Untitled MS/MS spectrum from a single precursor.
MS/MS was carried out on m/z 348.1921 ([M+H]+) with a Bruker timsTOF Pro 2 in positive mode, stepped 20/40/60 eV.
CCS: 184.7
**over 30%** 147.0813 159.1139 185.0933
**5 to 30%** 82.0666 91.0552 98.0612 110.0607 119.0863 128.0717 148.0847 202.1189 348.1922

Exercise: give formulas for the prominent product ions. 185.0933 C8H13N2O3+; 159.1139 C7H15N2O2+; 147.0813 C10H11O+; 128.0717 C6H10NO2+; 119.0863 C9H11+; 110.0607 C6H8NO+; 91.0552 C7H7+; 82.0666 C5H8N+. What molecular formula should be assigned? C18H25N3O4. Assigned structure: CNC(=O)CC1CN(C(=O)NCc2ccc3c(c2)CCOC3)CC1O.
